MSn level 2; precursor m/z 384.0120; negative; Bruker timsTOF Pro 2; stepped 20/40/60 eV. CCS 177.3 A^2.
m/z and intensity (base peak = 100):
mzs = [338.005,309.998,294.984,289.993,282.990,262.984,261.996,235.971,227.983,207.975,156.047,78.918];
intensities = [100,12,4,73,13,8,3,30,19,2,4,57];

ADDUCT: [M+HCOO]-
FORMULA: C12H11BrFN5O
SMILES: O=C(Cn1cnnn1)N1CCc2cc(Br)cc(F)c2C1
NAME: 1-(6-bromo-8-fluoro-1,2,3,4-tetrahydroisoquinolin-2-yl)-2-(1H-1,2,3,4-tetrazol-1-yl)ethan-1-one
